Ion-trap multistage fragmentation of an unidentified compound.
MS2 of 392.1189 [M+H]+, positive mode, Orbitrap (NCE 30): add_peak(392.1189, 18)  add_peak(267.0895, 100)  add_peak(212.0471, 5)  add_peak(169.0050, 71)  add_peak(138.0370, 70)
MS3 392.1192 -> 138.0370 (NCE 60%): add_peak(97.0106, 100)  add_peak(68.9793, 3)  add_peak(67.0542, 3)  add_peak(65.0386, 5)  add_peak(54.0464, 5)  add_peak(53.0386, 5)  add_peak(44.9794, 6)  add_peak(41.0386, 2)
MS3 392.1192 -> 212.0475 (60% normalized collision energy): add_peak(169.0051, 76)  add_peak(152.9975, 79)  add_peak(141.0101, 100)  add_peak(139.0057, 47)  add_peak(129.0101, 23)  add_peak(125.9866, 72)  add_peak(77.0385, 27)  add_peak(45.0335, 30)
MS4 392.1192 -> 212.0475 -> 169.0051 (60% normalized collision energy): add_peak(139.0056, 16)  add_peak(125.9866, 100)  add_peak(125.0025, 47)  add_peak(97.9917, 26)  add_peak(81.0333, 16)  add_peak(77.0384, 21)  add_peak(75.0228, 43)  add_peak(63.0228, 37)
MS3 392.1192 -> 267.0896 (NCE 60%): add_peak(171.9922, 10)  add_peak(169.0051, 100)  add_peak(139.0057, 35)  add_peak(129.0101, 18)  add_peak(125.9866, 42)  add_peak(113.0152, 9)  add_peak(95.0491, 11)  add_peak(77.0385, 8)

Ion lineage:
C19H23ClN3O2S+ -(C12H15ClN2O2)-> C7H8NS+
C19H23ClN3O2S+ -(C9H12N2S)-> C10H11ClNO2+ -(C2H5N)-> C8H6ClO2+
C19H23ClN3O2S+ -(C6H7NS)-> C13H16ClN2O2+
FORMULA: C19H22ClN3O2S
SMILES: COc1ccc(Cl)cc1C(=O)N1CCN(Cc2nc(C3CC3)cs2)CC1
